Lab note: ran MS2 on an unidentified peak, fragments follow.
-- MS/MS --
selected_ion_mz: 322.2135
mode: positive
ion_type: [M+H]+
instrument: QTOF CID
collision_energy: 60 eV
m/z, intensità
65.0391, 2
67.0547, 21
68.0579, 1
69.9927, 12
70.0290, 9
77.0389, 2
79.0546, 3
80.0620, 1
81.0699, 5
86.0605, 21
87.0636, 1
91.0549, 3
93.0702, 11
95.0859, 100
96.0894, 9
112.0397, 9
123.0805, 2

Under [M+H]+, neutral M equals 322.2135 - 1.0073 = 321.2062 Da.
The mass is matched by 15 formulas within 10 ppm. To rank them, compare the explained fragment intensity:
C17H27N3O3 +3.1 ppm, 95%
C10H24FN9O2 +7.9 ppm, 94%
C11H28N7O2P +6.3 ppm, 92%
C12H25F2N7O -8.2 ppm, 88%
C10H27N9OS +0.9 ppm, 87%
Coverage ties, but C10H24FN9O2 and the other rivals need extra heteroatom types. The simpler C17H27N3O3 is right (+3.1 ppm; RDBE 6).
Breaking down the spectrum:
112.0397 C5H6NO2+, loss of C12H22N2O
95.0859 C7H11+, loss of C10H17N3O3
93.0702 C7H9+, loss of C10H19N3O3
86.0605 C4H8NO+, loss of C13H20N2O2
81.0699 C6H9+, loss of C11H19N3O3
70.0290 C3H4NO+, loss of C14H24N2O2
67.0547 C5H7+, loss of C12H21N3O3
Fragment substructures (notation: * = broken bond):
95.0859 *C1CCCCCC1*
93.0702 *C1CCCCCC1*
86.0605 *CCCC(=O)N*
70.0290 *CCC(=O)N*
Confirmed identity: methyl 2-[4-(2-methyl-1H-imidazol-1-yl)butanamido]cycloheptane-1-carboxylate, C17H27N3O3, COC(=O)C1CCCCCC1NC(=O)CCCn1ccnc1C
